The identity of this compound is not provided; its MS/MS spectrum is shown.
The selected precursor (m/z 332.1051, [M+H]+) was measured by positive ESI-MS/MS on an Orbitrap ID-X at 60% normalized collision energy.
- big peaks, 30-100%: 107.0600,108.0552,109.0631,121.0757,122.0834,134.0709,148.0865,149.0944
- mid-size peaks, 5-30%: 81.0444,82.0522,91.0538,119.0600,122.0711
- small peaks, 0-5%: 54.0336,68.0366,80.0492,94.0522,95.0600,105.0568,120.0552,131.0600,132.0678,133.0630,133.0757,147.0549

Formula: C16H17N3O3S
Smiles: c1nc(CC2CC2)ncc1NS(=O)(=O)c1ccc2c(c1)COC2
